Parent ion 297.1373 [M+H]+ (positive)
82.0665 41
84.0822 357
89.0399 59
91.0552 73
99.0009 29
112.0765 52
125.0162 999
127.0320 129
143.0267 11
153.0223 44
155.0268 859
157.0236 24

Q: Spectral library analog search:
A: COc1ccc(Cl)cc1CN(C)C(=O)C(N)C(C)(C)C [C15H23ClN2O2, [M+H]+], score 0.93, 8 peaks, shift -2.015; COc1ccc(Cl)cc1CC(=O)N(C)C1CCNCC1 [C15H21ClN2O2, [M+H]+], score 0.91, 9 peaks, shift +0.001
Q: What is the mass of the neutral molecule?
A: 296.1292
Q: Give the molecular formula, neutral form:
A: C15H21ClN2O2
Q: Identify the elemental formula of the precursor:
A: C15H22ClN2O2+
Q: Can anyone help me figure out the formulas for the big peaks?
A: 155.0268 C8H8ClO+, 125.0162 C7H6Cl+, 84.0822 C5H10N+
Q: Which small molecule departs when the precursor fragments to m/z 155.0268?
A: C7H14N2O
Q: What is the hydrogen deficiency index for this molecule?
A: 6
Q: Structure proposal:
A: COc1ccc(Cl)cc1CN(C)C(=O)C1(C)CCNC1
Q: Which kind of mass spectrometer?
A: Bruker timsTOF Pro 2
Q: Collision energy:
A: 40 eV
Q: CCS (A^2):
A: 171.4
